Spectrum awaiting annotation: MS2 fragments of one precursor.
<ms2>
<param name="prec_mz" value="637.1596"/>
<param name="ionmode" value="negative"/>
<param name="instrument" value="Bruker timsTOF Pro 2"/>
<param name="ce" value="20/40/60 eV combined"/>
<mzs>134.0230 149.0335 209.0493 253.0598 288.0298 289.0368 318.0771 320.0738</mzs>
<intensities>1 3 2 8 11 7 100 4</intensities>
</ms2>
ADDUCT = [2M-H]-
NEUTRAL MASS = 319.0836
PRECURSOR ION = C28H27Cl2N10O4-
FRAGMENTS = 288.0298 C12H7ClN5O2-
FORMULA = C14H14ClN5O2
RDBE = 10
GROUPS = benzene ring, pyrazole, pyrimidine, aryl chloride
SMILES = c1(OCC)ccc(CNc2nc(=O)c3cn[nH]c3[nH]2)cc1Cl
